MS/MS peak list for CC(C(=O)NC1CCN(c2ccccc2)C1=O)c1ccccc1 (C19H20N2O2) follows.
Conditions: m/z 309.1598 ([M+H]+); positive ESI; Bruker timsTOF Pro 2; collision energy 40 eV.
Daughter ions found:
(77.039 | 6.7),(79.054 | 6.3),(103.055 | 5.3),(104.050 | 2.3),(105.070 | 100.0),(106.066 | 67.7),(132.081 | 3.7),(159.092 | 2.6),(160.076 | 10.1),(177.103 | 5.7)
Ion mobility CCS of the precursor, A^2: 175.6
